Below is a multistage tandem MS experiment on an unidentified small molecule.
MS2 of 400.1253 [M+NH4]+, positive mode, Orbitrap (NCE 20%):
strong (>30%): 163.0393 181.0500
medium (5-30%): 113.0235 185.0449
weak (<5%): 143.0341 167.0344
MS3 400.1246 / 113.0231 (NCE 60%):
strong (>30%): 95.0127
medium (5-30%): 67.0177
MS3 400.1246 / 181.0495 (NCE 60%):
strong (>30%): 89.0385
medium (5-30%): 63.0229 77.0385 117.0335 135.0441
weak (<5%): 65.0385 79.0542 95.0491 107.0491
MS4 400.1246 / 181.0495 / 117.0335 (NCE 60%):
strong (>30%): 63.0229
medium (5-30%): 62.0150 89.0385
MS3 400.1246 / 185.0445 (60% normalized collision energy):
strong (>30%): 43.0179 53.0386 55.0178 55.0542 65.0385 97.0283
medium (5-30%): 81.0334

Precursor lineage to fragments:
C17H22NO10+, minus C12H17NO7 gives C5H5O3+
C17H22NO10+, minus C8H13NO6 gives C9H9O4+, minus CH4O3 gives C8H5O+
C17H22NO10+, minus C9H13NO5 gives C8H9O5+
- Chemical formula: C17H18O10
- What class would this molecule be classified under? Hydroxycinnamic acids and derivatives
- 2D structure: O=C(C=Cc1ccc(O)c(O)c1)OC1C(O)C=C(C(=O)O)OC1C(O)CO
